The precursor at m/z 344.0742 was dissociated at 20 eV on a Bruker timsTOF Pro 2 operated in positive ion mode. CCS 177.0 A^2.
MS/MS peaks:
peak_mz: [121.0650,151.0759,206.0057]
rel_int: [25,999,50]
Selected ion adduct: [M+H]+. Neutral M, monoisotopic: 343.0660. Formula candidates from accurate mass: C15H19Cl2N3S (-2.2 ppm), C13H17N3O4S2 (+2.6 ppm), C14H10FN7OS (+5.1 ppm), C13H11F6NO3 (+7.6 ppm), C11H19Cl2N3O5 (-9.5 ppm); 96 CHNOPSFCl formulas within 10 ppm. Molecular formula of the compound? C13H17N3O4S2. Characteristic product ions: 121.0650 = methoxybenzyl. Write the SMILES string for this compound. n1cc(S(N)(=O)=O)sc1N(C)Cc1ccc(OC)cc1OC.
